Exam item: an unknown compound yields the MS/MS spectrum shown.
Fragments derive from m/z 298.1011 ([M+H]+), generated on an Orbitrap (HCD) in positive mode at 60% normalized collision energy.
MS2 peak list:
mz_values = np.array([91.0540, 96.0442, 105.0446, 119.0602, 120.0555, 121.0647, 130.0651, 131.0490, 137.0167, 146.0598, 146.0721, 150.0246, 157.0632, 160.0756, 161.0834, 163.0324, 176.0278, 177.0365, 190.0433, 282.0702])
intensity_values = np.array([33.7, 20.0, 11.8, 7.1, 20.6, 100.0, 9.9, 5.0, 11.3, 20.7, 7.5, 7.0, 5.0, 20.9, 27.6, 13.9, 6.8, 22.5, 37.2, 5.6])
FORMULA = C16H15N3OS
GROUPS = methoxy, benzene ring, pyridine, thiazole
SMILES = COc1cccc(Cc2csc(Nc3ccccn3)n2)c1
